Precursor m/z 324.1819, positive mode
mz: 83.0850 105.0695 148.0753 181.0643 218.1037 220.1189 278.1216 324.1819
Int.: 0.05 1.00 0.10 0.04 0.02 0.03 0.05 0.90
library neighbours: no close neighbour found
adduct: [M+H]+
formula: C18H21N5O
fragments: 220.1189 C10H14N5O+; 105.0695 C8H9+
groups: amide; benzene ring; pyrazole
name: N-[3,5-dimethyl-1-(2-methylbenzyl)-1H-pyrazol-4-yl]-1-methyl-1H-pyrazole-3-carboxamide
smiles: Cc1ccccc1Cn1nc(C)c(NC(=O)c2ccn(C)n2)c1C
instrument: Orbitrap ID-X
collision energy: 20% (normalized)
